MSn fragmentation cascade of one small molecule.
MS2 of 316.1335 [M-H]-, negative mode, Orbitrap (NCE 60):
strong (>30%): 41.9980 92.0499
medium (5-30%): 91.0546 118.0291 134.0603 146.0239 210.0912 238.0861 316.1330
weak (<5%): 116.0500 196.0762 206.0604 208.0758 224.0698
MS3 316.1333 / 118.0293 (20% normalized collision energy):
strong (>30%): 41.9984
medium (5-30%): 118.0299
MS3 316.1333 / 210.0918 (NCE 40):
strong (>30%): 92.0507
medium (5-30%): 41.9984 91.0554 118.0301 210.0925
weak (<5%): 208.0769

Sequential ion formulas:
C21H18NO2-, minus C14H14O gives C7H4NO-
C21H18NO2-, minus C7H6O gives C14H12NO-
1. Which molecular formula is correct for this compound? C21H19NO2
2. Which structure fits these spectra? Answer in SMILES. Cc1ccc(C(=O)Nc2cccc(C(O)c3ccccc3)c2)cc1
3. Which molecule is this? N-{3-[hydroxy(phenyl)methyl]phenyl}-4-methylbenzamide
